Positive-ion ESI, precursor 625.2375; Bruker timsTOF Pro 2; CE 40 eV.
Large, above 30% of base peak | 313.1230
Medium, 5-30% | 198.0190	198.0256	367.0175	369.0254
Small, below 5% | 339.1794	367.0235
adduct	[2M+H]+
formula	C14H20N2O4S
rdbe	6
name	5-methyl-N-[(1s,3s)-3-ethoxycyclobutyl]-2-sulfamoylbenzamide
smiles	C1C(NC(=O)c2cc(C)ccc2S(N)(=O)=O)CC1OCC
